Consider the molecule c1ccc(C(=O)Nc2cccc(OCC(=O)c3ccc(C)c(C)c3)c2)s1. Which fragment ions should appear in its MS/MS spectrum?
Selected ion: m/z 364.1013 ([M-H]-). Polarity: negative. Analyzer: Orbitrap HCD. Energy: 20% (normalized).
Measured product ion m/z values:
strong (>30%): 82.9953 [C4H3S-] 217.0186 292.0059 364.0990 [C21H18NO3S-]
medium (5-30%): 92.0497 [C6H6N-] 133.0648 [C9H9O-] 134.0237 [C7H4NO2-] 236.1063 [C16H14NO-] 252.1011 [C16H14NO2-] 280.0959 [C17H14NO3-]
weak (<5%): 118.0290 [C7H4NO-] 126.9849 216.0108 [C11H6NO2S-] 221.0827 [C15H11NO-] 234.0907 [C16H12NO-]
